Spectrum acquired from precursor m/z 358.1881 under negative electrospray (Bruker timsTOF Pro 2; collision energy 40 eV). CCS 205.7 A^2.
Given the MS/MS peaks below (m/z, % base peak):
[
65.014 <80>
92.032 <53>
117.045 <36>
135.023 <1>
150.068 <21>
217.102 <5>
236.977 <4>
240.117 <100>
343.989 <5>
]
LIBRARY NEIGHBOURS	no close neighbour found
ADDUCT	[M-H]-
FORMULA	C18H25N5O3
PRECURSOR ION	C18H24N5O3-
SMILES	COC1CC(c2nnc(C)o2)N(C(=O)c2cc(C3CCCCC3)n[nH]2)C1
NAME	2-[(2R,4R)-1-(3-cyclohexyl-1H-pyrazole-5-carbonyl)-4-methoxypyrrolidin-2-yl]-5-methyl-1,3,4-oxadiazole
